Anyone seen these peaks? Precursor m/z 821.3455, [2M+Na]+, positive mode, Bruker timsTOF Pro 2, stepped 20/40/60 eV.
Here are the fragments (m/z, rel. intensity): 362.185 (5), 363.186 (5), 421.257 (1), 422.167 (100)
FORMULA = C19H24F3N3O3
